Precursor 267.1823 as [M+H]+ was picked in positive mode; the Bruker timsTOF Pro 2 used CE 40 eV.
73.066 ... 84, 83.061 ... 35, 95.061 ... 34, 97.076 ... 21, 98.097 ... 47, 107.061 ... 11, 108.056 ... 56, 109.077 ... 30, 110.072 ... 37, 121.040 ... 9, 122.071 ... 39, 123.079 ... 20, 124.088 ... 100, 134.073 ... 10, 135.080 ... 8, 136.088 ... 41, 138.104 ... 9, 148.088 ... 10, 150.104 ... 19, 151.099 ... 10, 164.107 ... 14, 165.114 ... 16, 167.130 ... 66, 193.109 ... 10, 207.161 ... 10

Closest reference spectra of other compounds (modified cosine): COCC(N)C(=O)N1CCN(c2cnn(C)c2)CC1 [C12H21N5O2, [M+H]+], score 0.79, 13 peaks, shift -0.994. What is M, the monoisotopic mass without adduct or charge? 266.1743. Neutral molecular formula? C13H22N4O2. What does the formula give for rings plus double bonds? 5. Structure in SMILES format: CCC(OC)C(=O)N1CCN(c2cnn(C)c2)CC1.
